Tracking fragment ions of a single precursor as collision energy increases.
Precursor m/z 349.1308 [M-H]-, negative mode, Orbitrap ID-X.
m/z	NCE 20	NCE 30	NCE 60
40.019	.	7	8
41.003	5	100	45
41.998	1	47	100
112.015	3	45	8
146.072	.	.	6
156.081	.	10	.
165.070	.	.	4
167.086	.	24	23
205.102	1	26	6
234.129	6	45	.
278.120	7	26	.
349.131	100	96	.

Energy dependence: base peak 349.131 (C19H17N4O3-) at low CE -> 41.998 (CNO-) at high CE.
- Note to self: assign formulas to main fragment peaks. 167.086 C13H11-, 112.015 C3H2N3O2-, 41.998 CNO-, 41.003 C2HO-
- Which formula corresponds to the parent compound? C19H18N4O3
- Suggested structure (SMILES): O=C(NCCC(c1ccccc1)c1ccccc1)c1n[nH]c(=O)[nH]c1=O
